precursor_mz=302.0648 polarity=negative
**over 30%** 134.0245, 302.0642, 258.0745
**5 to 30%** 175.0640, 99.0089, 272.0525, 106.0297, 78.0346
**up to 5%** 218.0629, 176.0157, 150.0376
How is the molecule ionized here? [M-H]-. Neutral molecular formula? C13H12F3NO4. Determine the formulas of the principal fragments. 272.0525 C12H9F3NO3-, 258.0745 C12H11F3NO2-, 175.0640 C10H9NO2-, 134.0245 C7H4NO2-, 99.0089 C4H3O3-. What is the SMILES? O=C(O)C1CC(=O)N(c2ccc(OCC(F)(F)F)cc2)C1. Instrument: Bruker timsTOF Pro 2. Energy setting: 20/40/60 eV combined. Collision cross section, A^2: 182.6.
